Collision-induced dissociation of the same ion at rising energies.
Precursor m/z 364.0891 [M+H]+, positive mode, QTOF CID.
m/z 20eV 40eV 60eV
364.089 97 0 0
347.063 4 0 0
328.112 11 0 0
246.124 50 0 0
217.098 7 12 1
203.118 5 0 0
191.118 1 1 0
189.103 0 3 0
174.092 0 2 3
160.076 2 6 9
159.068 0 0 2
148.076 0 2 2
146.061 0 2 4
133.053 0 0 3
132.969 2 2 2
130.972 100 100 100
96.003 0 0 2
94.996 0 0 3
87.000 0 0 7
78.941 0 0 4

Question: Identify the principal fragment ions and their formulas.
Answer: 328.112 C17H18N3O2S+, 246.124 C13H16N3O2+, 217.098 C12H13N2O2+, 130.972 C5H4ClS+
Question: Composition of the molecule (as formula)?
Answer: C17H18ClN3O2S
Question: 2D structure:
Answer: O=C(NCc1ccc(Cl)s1)N1CC2CC(C1)c1cccc(=O)n1C2
